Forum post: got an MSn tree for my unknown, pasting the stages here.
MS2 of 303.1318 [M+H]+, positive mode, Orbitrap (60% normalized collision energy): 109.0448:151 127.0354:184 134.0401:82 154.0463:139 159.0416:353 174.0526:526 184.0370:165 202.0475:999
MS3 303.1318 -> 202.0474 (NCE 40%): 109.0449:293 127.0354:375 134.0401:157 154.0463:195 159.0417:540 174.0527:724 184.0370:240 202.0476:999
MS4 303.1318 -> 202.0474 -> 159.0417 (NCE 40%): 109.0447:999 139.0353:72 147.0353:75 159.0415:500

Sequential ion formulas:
C14H18F3N2O2+ -(C5H11NO)-> C9H7F3NO+ -(CHNO)-> C8H6F3+
Q: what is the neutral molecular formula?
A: C14H17F3N2O2
Q: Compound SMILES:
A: CNc1ccc(C(F)(F)F)cc1C(=O)NC1(C)CCOC1
